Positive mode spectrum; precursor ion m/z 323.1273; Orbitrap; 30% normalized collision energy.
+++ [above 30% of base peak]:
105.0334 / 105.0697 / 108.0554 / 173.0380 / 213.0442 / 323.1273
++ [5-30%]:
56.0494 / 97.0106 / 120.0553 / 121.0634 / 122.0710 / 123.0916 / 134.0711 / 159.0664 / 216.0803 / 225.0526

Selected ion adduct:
[M+H]+
What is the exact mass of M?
322.1212
Possible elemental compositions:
C12H22N2O6S (+0.5 ppm), C8H19ClN10S (-1.0 ppm), C20H18O4 (-1.5 ppm), C13H18N6O2S (-3.6 ppm); 29 CHNOPSFCl formulas within 5 ppm
Formula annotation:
C13H18N6O2S
Ring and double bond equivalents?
8
Deduced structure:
Cc1nn(C)c(C)c1S(=O)(=O)NC1CN(c2cnccn2)C1
